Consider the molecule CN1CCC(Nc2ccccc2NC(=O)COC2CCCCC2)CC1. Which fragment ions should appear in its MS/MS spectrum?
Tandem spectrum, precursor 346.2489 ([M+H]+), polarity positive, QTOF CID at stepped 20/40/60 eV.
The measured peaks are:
- s (30-100%): 98.0968 346.2496
- m (5-30%): 70.0657 328.2388
- w (0-5%): 96.0811
Collision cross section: 191.6
